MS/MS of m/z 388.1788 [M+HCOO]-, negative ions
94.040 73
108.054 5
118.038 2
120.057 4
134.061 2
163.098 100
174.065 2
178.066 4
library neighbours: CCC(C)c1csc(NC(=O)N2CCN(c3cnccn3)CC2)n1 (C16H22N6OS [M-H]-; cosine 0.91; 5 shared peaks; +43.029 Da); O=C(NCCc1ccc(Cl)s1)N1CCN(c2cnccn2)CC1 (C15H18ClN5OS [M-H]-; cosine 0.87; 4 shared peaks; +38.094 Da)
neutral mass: 343.1808
formula: C18H22FN5O
precursor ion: C19H23FN5O3-
fragments: 163.098 C8H11N4-, 120.057 C6H6N3-, 94.040 C4H4N3-
smiles: Cc1ccc(C(C)NC(=O)N2CCN(c3cccnn3)CC2)cc1F
name: N-[(1R)-1-(3-fluoro-4-methylphenyl)ethyl]-4-(pyridazin-3-yl)piperazine-1-carboxamide
instrument: Bruker timsTOF Pro 2
collision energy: 40 eV
ccs: 210.6
